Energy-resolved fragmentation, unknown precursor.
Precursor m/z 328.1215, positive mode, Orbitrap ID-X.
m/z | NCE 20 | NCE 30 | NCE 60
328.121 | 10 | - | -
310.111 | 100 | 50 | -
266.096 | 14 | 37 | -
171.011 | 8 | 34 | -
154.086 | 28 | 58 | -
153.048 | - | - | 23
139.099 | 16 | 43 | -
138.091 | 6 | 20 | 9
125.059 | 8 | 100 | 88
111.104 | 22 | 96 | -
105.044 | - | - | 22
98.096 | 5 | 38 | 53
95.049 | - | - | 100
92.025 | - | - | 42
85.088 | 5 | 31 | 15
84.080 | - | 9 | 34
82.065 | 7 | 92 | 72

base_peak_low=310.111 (C15H20NO4S+); base_peak_high=95.049 (C6H7O+)
{"adduct": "[M+H]+", "formula": "C15H21NO5S", "smiles": "COc1cccc(S(=O)(=O)N2CCC(CCC(=O)O)CC2)c1"}
